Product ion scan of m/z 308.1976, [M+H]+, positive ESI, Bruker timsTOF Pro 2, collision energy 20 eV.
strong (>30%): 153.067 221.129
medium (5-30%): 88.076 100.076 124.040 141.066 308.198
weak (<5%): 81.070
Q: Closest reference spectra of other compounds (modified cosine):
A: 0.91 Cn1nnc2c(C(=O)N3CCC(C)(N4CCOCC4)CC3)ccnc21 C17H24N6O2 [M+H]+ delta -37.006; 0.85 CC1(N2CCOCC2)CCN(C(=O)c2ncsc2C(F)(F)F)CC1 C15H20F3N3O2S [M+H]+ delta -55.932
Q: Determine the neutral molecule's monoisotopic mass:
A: 307.1896
Q: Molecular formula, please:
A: C16H25N3O3
Q: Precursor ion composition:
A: C16H26N3O3+
Q: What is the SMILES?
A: CCc1nc(C(=O)N2CCC(C)(N3CCOCC3)CC2)co1
